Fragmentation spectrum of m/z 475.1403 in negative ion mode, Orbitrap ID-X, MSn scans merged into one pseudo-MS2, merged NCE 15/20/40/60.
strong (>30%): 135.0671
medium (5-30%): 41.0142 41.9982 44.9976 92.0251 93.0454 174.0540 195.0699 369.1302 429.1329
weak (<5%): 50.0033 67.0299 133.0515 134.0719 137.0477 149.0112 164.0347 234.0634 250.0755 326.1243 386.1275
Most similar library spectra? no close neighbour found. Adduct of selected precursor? [M+HCOO]-. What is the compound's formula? C19H22N6O4S. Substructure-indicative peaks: 41.9982 = cyanate. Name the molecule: N-(3,4-DIMETHOXYPHENYL)-2-[3-OXO-7-(THIOMORPHOLIN-4-YL)-2H,3H-[1,2,4]TRIAZOLO[4,3-A]PYRIMIDIN-2-YL]ACETAMIDE. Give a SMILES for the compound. COc1ccc(NC(=O)Cn2nc3nc(N4CCSCC4)ccn3c2=O)cc1OC.
